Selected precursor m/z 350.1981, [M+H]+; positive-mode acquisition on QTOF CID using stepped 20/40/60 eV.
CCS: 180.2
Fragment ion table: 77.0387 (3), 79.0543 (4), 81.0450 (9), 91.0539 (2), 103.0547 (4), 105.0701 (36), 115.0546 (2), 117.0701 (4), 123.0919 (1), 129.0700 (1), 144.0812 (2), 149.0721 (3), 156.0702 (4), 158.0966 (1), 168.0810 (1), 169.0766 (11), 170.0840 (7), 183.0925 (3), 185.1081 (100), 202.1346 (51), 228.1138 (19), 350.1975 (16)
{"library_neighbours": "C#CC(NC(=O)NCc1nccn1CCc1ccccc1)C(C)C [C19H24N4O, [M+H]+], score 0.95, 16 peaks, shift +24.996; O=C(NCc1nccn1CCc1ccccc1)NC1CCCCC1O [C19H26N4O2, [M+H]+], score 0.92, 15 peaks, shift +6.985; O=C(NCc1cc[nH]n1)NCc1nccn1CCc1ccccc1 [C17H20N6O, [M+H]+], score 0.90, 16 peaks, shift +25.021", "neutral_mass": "349.1903", "formula": "C20H23N5O", "fragments": "228.1138 C13H14N3O+; 202.1346 C12H16N3+; 185.1081 C12H13N2+; 170.0840 C11H10N2+; 169.0766 C11H9N2+; 105.0701 C8H9+; 103.0547 C8H7+; 81.0450 C4H5N2+", "groups": "urea; benzene ring; pyridine; imidazole", "name": "3-{[1-(2-phenylethyl)-1H-imidazol-2-yl]methyl}-1-[1-(pyridin-4-yl)ethyl]urea", "smiles": "CC(NC(=O)NCc1nccn1CCc1ccccc1)c1ccncc1"}
